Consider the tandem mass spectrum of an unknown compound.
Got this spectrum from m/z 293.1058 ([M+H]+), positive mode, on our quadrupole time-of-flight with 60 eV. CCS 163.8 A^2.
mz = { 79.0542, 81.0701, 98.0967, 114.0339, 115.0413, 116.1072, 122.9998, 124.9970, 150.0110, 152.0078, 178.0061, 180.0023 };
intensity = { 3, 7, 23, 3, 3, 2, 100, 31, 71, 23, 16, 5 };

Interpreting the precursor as [M+H]+ gives M = 293.1058 - 1.0073, i.e. 292.0985 Da.
41 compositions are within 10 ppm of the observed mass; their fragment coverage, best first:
C10H14F2N4O4 +0.7 ppm, 78%
C15H17ClN2O2 +2.3 ppm, 78%
C14H17N2O3P +2.9 ppm, 78%
C8H13F5N4O2 +9.1 ppm, 54%
The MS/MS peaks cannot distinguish C15H17ClN2O2 from C10H14F2N4O4. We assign C15H17ClN2O2 (+2.3 ppm error, RDBE 8).
Which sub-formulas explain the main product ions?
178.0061 C9H5ClNO+, loss of C6H13NO
150.0110 C8H5ClN+, loss of C7H13NO2
114.0339 C8H4N+, loss of C7H14ClNO2
98.0967 C6H12N+, loss of C9H6ClNO2
81.0701 C6H9+, loss of C9H9ClN2O2
Explained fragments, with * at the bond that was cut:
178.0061 *C(=O)c1[nH]c2ccccc2c1Cl
150.0110 *c1[nH]c2ccccc2c1Cl
114.0339 *c1[nH]c2ccccc2c1*
98.0967 *C1CCC(C)N(*)C1
Correct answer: C(=O)(c1[nH]c2ccccc2c1Cl)N1CC(O)CCC1C with formula C15H17ClN2O2
